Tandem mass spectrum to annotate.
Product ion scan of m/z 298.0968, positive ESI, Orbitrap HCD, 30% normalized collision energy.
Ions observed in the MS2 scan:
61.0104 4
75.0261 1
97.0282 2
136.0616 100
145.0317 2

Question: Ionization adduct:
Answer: [M+H]+
Question: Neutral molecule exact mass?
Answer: 297.0896
Question: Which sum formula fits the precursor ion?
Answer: C11H16N5O3S+
Question: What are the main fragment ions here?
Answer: 136.0616 C5H6N5+, 61.0104 C2H5S+
Question: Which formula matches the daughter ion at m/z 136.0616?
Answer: C5H6N5+
Question: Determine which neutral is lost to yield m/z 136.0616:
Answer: C6H10O3S
Question: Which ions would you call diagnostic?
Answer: 136.0616 = protonated adenine
Question: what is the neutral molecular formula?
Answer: C11H15N5O3S
Question: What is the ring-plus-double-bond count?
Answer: 7
Question: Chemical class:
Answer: Nucleosides, nucleotides, and analogues > 5-deoxyribonucleosides > 5-deoxy-5-thionucleosides
Question: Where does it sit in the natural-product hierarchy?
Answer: Carbohydrates; Nucleosides
Question: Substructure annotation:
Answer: alcohol; thioether; imidazole; pyrimidine
Question: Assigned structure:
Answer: CSCC1OC(n2cnc3c(N)ncnc32)C(O)C1O
Question: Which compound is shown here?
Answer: 2-(6-aminopurin-9-yl)-5-(methylsulfanylmethyl)oxolane-3,4-diol
